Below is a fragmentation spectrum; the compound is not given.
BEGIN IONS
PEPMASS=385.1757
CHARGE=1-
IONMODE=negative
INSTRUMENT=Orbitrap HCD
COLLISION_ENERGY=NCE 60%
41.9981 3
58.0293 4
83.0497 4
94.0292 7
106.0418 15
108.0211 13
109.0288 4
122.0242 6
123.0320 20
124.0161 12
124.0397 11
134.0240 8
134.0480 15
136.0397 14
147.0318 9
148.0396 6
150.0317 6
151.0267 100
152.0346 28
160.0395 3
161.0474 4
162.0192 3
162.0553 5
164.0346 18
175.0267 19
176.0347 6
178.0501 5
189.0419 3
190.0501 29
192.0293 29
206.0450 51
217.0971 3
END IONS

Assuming [M-H]-, subtracting the adduct gives 385.1757 + 1.0073 = 386.1830 Da for the neutral.
Formula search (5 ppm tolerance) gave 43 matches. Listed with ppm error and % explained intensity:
C15H27N6O4P -0.4 ppm, 100%
C16H27ClN6O3 -0.9 ppm, 100%
C14H23FN8O4 +0.9 ppm, 100%
C21H26N2O5 -3.1 ppm, 100%
Result: C21H26N2O5 (-3.1 ppm, RDBE 10). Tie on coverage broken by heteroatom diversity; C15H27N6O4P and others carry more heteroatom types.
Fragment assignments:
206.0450 C10H8NO4-, loss of C11H17NO
192.0293 C9H6NO4-, loss of C12H19NO
190.0501 C10H8NO3-, loss of C11H17NO2
175.0267 C9H5NO3-, loss of C12H20NO2
164.0346 C8H6NO3-, loss of C13H19NO2
152.0346 C7H6NO3-, loss of C14H19NO2
151.0267 C7H5NO3-, loss of C14H20NO2
134.0480 C7H6N2O-, loss of C14H19O4
123.0320 C6H5NO2-, loss of C15H20NO3
Proposed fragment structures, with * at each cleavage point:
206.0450 *CC(O)c1cc(O)cc2c1OCC(=O)N2
192.0293 *C(O)c1cc(O)cc2c1OCC(=O)N2
164.0346 *c1cc(O)cc2c1OCC(=O)N2
Verdict: Olodaterol, formula C21H26N2O5, SMILES O(C)c1ccc(CC(C)(C)NCC(O)c2cc(O)cc3c2OCC(=O)N3)cc1.
